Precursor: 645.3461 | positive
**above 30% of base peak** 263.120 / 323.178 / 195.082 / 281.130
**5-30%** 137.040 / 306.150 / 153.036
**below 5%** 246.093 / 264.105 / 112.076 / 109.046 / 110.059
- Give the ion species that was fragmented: [2M+H]+
- What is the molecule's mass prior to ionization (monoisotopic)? 322.1693
- Chemical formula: C17H23FN2O3
- What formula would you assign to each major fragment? 306.150 C17H21FNO3+; 281.130 C14H18FN2O3+; 246.093 C14H13FNO2+; 137.040 C8H6FO+
- Determine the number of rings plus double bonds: 7
- Annotated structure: CC(C)OCc1cc(C(=O)NC2CCC(=O)NC2C)ccc1F
- Best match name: 4-fluoro-N-(2-methyl-6-oxopiperidin-3-yl)-3-[(propan-2-yloxy)methyl]benzamide
- Instrument: Bruker timsTOF Pro 2
- Energy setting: 40 eV
- CCS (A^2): 233.9
